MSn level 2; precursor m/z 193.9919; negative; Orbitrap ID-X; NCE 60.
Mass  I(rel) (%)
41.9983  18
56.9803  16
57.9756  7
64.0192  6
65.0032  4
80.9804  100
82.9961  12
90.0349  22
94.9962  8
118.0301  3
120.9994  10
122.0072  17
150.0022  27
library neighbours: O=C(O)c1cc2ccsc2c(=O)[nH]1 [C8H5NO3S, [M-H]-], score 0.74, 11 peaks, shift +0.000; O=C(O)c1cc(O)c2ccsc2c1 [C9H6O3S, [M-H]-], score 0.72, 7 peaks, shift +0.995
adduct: [M-H]-
candidate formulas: C8H5NO3S (+0.8 ppm), C6H7F2NS2 (+1.9 ppm), C8H3ClFN3 (-4.0 ppm)
formula: C8H5NO3S
fragments: 150.0022 C7H4NOS-, 122.0072 C6H4NS-, 120.9994 C6H3NS-, 41.9983 CNO-
neutral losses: CO2 (carbon dioxide) to 150.0022
diagnostic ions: 41.9983 = cyanate
groups: carboxylic acid; pyridine; thiophene
smiles: O=C(O)c1cc2cc[nH]c(=O)c2s1
